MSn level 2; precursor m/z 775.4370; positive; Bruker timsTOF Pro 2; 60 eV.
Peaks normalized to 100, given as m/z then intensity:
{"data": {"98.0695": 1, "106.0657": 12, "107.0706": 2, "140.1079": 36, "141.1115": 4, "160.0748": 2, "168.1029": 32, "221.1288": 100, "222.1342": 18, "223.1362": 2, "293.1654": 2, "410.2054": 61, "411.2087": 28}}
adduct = [2M+H]+
neutral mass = 387.2158
precursor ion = C42H59N6O8+
fragments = 221.1288 C12H17N2O2+; 168.1029 C9H14NO2+; 140.1079 C8H14NO+; 106.0657 C7H8N+
formula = C21H29N3O4
rdbe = 9
groups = amide; benzene ring; morpholine
smiles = CC(NC(=O)C1CCCC1)C(=O)Nc1ccc(CC(=O)N2CCOCC2)cc1
